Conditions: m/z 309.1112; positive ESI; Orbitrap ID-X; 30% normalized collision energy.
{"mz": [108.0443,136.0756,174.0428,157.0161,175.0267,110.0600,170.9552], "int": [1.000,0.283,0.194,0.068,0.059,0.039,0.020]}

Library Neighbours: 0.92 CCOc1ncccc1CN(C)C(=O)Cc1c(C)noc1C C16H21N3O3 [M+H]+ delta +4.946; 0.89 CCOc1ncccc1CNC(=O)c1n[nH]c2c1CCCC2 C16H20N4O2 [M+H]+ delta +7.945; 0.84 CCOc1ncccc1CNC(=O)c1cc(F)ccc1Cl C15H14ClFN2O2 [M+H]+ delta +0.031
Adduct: [M+H]+
Formula: C14H17ClN4O2
Groups: amide, pyridine, pyrazole, aryl chloride
Smiles: CCOc1ncccc1CNC(=O)c1nn(CC)cc1Cl
Name: 4-CHLORO-N-[(2-ETHOXYPYRIDIN-3-YL)METHYL]-1-ETHYL-1H-PYRAZOLE-3-CARBOXAMIDE
